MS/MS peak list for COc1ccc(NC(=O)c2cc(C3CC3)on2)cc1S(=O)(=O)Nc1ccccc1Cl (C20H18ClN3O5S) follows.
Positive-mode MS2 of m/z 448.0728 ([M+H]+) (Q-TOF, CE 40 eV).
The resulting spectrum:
mass,rel. int.,label
120.045,19,C7H6NO+
127.019,16,
136.040,100,C7H6NO2+
148.039,14,C8H6NO2+
184.063,8,
187.050,9,C10H7N2O2+
227.082,28,C13H11N2O2+
258.100,8,
Ion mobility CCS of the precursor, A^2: 213.1
